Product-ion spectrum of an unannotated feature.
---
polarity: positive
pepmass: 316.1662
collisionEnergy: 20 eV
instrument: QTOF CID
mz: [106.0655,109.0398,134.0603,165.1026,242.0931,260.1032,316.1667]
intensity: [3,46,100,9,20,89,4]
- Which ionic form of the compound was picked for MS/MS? [M+H]+
- Give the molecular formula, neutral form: C17H21N3O3
- Identify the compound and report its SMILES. Cc1ccc(NC(=O)c2cc(C)n(C(C)(C)C)n2)cc1C(=O)O
